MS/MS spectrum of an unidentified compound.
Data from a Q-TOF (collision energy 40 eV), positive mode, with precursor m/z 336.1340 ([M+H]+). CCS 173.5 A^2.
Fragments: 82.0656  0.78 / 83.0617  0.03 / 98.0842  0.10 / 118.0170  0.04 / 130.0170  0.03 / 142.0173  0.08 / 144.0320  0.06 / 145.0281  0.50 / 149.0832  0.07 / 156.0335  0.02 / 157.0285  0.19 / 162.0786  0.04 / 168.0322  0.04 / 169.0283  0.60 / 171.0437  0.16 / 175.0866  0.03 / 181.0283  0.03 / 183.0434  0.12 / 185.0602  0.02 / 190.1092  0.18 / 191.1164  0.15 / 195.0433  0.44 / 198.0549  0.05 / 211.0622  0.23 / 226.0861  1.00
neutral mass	335.1261
formula	C14H18ClN7O
smiles	CN1CCN(c2ncnc(N)c2Cl)CC1c1nc(C2CC2)no1
